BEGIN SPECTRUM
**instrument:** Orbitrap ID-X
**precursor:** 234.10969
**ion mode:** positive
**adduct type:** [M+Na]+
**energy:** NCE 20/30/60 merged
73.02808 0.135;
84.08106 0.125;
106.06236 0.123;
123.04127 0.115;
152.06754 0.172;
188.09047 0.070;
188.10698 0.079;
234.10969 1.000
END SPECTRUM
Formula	C11H17NO3
Smiles	CC1CC1C(=O)N1CCCCC1C(=O)O
Name	1-(2-methylcyclopropanecarbonyl)piperidine-2-carboxylic acid
